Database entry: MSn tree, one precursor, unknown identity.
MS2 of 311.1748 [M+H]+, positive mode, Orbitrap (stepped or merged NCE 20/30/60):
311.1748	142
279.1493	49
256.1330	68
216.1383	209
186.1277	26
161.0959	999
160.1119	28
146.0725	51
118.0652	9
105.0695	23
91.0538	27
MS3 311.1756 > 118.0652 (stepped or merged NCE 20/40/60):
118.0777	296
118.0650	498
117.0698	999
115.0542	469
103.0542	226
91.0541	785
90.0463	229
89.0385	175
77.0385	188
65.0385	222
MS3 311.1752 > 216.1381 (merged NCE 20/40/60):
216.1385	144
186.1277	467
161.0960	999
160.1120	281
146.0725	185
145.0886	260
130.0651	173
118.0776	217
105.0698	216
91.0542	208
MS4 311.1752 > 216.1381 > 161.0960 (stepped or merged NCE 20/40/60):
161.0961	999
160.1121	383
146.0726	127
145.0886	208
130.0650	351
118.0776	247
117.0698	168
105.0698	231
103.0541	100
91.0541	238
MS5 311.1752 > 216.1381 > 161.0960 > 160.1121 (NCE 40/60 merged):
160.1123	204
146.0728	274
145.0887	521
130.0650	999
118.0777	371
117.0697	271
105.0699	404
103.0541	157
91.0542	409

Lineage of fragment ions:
C19H23N2O2+ -(C11H15NO2)-> C8H8N+
C19H23N2O2+ -(C5H5NO)-> C14H18NO+ -(C3H5N)-> C11H13O+
Formula	C19H22N2O2
Smiles	CC(C)(C)c1ccc(C(=O)N2CC(Oc3ccncc3)C2)cc1
